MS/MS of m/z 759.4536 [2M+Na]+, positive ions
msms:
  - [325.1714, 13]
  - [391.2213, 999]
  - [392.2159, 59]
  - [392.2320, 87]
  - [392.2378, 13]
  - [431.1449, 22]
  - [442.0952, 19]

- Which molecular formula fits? C20H28N6O
- MS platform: Bruker timsTOF Pro 2
- Which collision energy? 20 eV
- CCS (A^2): 274.6
